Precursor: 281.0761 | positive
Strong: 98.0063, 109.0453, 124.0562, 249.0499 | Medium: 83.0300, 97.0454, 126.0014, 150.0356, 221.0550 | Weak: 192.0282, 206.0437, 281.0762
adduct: [M+H]+
candidate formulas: C15H17ClOS (-0.1 ppm), C13H13FN2O2S (+2.3 ppm), C11H18FO3PS (-3.6 ppm); 43 CHNOPSFCl formulas within 10 ppm
formula: C13H13FN2O2S
rdbe: 8
smiles: c1(COC)ncc(C(=O)NCc2ccc(F)cc2)s1
instrument: Bruker timsTOF Pro 2
collision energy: stepped 20/40/60 eV
ccs: 168.7
